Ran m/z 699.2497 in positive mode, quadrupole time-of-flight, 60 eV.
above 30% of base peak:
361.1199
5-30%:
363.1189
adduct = [2M+Na]+
neutral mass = 338.1300
formula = C16H22N2O4S
